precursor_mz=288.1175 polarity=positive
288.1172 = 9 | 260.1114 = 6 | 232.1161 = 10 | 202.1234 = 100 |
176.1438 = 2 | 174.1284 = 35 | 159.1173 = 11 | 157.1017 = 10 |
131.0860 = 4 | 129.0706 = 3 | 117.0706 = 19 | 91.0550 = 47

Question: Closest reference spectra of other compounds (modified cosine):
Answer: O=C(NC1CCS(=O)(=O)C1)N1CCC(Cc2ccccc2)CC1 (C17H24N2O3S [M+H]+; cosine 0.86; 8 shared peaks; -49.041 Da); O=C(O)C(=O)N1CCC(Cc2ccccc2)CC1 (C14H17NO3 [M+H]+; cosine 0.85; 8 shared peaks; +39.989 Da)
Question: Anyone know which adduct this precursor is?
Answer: [M+H]+
Question: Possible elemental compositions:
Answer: C10H12F3N7 (-1.4 ppm), C15H17N3OS (+3.4 ppm), C14H19ClFNO2 (+4.8 ppm), C7H21N5O3S2 (+5.7 ppm), C8H18FN3O7 (-9.2 ppm); 30 CHNOPSFCl formulas within 10 ppm
Question: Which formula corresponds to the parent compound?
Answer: C15H17N3OS
Question: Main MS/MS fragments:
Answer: 202.1234 C13H16NO+; 174.1284 C12H16N+; 91.0550 C7H7+
Question: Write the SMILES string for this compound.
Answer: O=C(c1cnns1)N1CCC(Cc2ccccc2)CC1
Question: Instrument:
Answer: Bruker timsTOF Pro 2
Question: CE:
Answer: 20 eV
Question: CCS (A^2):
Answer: 172.7
